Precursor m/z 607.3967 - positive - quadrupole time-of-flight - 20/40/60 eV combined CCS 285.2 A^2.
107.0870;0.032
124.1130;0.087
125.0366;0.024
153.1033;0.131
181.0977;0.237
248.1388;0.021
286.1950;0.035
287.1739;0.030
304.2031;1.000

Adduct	[2M+H]+
Neutral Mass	303.1947
Formula	C17H25N3O2
Fragments	304.2031 C17H26N3O2+; 181.0977 C9H13N2O2+; 153.1033 C8H13N2O+; 124.1130 C8H14N+; 107.0870 C8H11+
Groups	amide, pyrazole
Smiles	C1C2CCC1C1C(NC(=O)Cc3cc(=O)n(CC(C)C)[nH]3)C21
